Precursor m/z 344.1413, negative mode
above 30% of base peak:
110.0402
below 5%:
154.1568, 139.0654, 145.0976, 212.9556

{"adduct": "[M-H]-", "candidate_formulas": "C16H22F3N3S (-0.2 ppm), C18H20FN3O3 (-0.8 ppm), C11H20FN9OS (-2.8 ppm), C10H27N5O4S2 (-5.4 ppm); 60 CHNOPSFCl formulas within 10 ppm", "formula": "C18H20FN3O3", "smiles": "O=C(O)CC1CCCN(C(=O)c2ccn(-c3ccc(F)cc3)n2)CC1", "instrument": "Bruker timsTOF Pro 2", "collision_energy": "60 eV", "ccs": "191.8"}
